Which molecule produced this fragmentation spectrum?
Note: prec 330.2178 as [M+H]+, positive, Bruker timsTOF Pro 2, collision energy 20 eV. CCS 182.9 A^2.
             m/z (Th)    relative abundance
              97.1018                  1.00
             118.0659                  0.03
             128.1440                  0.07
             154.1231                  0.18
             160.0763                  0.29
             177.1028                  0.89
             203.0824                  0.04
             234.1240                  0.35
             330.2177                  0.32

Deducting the [M+H]+ adduct from the precursor gives 330.2178 - 1.0073 = 329.2105 Da.
The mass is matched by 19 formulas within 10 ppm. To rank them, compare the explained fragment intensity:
C19H27N3O2 +0.6 ppm, 100%
C9H25F2N9O2 +1.8 ppm, 93%
C14H28ClN7 +3.2 ppm, 93%
C12H24FN9O +5.3 ppm, 88%
Scoring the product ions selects C19H27N3O2 (mass error +0.6 ppm, RDBE 8).
Breaking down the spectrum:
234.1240 C12H16N3O2+, loss of C7H12
177.1028 C10H13N2O+, loss of C9H15NO
160.0763 C10H10NO+, loss of C9H18N2O
154.1231 C9H16NO+, loss of C10H12N2O
97.1018 C7H13+, loss of C12H15N3O2
Structure: CN(C(=O)NCC1CC(=O)Nc2ccccc21)C1CCCCCC1 (C19H27N3O2).
